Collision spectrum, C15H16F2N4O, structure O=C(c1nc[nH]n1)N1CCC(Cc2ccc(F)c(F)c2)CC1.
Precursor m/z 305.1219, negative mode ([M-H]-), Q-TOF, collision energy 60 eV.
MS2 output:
above 30% of base peak: 95.0126 [C3HN3O-], 177.0784 [C8H9N4O-], 67.0173 [C4H3O-], 137.0468 [C5H5N4O-], 81.0331 [C5H5O-], 123.0306 [C4H3N4O-]
5-30%: 68.0250 [C2H2N3-], 94.0404, 127.0347 [C7H5F2-], 107.0306 [C7H4F-], 66.0096 [C2N3-], 135.0294 [C5H3N4O-]
CCS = 178.1
